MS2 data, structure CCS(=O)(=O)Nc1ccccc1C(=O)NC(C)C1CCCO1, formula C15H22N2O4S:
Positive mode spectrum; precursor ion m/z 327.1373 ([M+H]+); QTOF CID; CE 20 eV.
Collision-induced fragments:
99.081   18.0% "C6H11O+", 116.108   46.1% "C6H14NO+", 120.045   3.2% "C7H6NO+", 136.064   2.3% "C7H8N2O+", 137.071   5.1% "C7H9N2O+", 163.088   2.8% "C9H11N2O+", 165.997   9.8% "C7H4NO2S+", 212.038   92.8% "C9H10NO3S+", 229.065   2.8% "C9H13N2O3S+", 234.137   14.2% "C13H18N2O2+", 327.138   100.0% "C15H23N2O4S+"
Ion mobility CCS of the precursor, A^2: 169.3
